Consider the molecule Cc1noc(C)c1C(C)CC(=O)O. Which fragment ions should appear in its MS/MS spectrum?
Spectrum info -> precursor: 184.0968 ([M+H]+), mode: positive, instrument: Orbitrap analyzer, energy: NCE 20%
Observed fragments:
HIGH [above 30% of base peak]: 124.075 [C7H10NO+],184.097 [C9H14NO3+]
MID [5-30%]: 98.060 [C5H8NO+]
LOW [below 5%]: 43.018 [C2H3O+],96.080 [C6H10N+],97.064,100.075,142.086 [C7H12NO2+]
